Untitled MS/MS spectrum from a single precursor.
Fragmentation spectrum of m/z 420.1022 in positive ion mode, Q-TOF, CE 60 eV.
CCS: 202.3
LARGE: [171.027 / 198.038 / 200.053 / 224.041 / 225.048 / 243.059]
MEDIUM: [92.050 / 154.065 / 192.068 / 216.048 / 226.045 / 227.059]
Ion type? [M+H]+. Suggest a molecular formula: C22H17N3O4S. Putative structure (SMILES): Cc1sc2ncn(CC(=O)Nc3ccc4c(c3)OCO4)c(=O)c2c1-c1ccccc1.
